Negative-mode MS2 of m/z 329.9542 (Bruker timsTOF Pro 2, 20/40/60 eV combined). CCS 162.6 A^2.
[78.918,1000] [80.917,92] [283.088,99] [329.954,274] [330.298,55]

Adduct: [M-H]-
Formula: C12H11BrClNO3
Groups: carboxylic acid, amide, benzene ring, pyrrolidine, aryl chloride, aryl bromide
Smiles: c1(Br)ccc(Cl)c(C(=O)N2CCCC2C(=O)O)c1
Name: 1-(5-bromo-2-chlorobenzoyl)pyrrolidine-2-carboxylic acid
